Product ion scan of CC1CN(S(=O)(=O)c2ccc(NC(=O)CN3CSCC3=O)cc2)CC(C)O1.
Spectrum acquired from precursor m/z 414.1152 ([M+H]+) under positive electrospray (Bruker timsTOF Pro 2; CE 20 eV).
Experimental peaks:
88.022:6[C3H6NS+] 98.097:4[C6H12N+] 116.017:39[C4H6NOS+] 144.012:100[C5H6NO2S+] 146.008:5 283.111:4[C13H19N2O3S+] 299.016:20[C11H11N2O4S2+] 414.115:23[C17H24N3O5S2+]
Ion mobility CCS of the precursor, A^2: 202.2
